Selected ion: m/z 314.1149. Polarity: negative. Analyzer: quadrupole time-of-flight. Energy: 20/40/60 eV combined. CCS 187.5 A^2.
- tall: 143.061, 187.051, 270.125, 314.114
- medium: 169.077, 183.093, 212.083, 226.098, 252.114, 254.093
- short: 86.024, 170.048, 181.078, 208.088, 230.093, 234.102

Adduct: [M-H]-. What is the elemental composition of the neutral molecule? C16H17N3O4. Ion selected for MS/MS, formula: C16H16N3O4-. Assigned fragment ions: 270.125 C15H16N3O2-; 254.093 C14H12N3O2-; 252.114 C15H14N3O-; 230.093 C12H12N3O2-; 226.098 C13H12N3O-; 212.083 C12H10N3O-; 143.061 C9H7N2-; 86.024 C3H4NO2-. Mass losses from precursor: CO2 (carbon dioxide) to 270.125; C2H4O2 (acetic acid) to 254.093. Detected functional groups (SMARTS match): carboxylic acid, amide, benzene ring, morpholine, pyrazole. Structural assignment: O=C(O)CC1CN(C(=O)c2cc(-c3ccccc3)[nH]n2)CCO1.
